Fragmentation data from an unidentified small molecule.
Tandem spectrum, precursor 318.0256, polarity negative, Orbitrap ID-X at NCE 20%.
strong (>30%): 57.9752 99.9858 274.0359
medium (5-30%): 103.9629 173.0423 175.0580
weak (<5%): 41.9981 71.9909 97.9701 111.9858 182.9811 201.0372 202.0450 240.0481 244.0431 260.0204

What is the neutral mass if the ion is [M-H]-? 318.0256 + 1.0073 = 319.0329 Da.
With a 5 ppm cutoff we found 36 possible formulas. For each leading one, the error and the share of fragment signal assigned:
C15H13NO3S2 -2.5 ppm, 100%
C9H12F3NO6S -2.7 ppm, 97%
C7H15ClFN5O2S2 -3.4 ppm, 100%
C8H18NO6PS2 +4.9 ppm, 84%
Equal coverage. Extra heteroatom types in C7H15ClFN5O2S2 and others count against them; C15H13NO3S2 stands (-2.5 ppm, RDBE 10).
Main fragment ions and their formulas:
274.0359 C14H12NOS2-, loss of carbon dioxide (CO2)
240.0481 C14H10NOS-, loss of CH2O2S
182.9811 C7H5NOS2-, loss of C8H7O2
175.0580 C11H11S-, loss of C4HNO3S
173.0423 C11H9S-, loss of C4H3NO3S
103.9629 C2H2NS2-, loss of C13H10O3
99.9858 C3H2NOS-, loss of C12H10O2S
71.9909 C2H2NS-, loss of C13H10O3S
57.9752 CNS-, loss of C14H12O3S
Candidate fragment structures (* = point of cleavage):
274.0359 *CN1C(=O)C(=CC(C)=Cc2ccccc2)SC1=S
182.9811 *C=C(C)C=C1SC(=S)N(*)C1=O
175.0580 *SC(*)=CC(C)=Cc1ccccc1
173.0423 *SC(*)=CC(C)=Cc1ccccc1
Into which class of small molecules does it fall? Amino acids, peptides, and analogues
We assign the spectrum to Epalrestate, formula C15H13NO3S2, SMILES CC(=Cc1ccccc1)C=C1SC(=S)N(CC(=O)O)C1=O.
